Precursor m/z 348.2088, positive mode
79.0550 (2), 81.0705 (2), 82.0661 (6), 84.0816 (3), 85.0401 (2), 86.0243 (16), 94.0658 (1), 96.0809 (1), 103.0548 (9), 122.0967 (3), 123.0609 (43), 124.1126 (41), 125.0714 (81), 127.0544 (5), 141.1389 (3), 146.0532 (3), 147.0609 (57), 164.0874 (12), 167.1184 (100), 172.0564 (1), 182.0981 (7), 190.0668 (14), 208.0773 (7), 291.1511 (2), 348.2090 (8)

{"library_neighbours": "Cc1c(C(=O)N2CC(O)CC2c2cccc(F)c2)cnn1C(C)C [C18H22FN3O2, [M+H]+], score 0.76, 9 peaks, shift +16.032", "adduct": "[M+H]+", "neutral_mass": "347.2009", "formula": "C19H26FN3O2", "fragments": "167.1184 C9H15N2O+, 147.0609 C10H8F+, 125.0714 C6H9N2O+", "smiles": "CC1CC(NC(=O)N2CC(O)CC2c2cccc(F)c2)CN1C1CC1", "instrument": "Bruker timsTOF Pro 2", "collision_energy": "40 eV", "ccs": "183.9"}
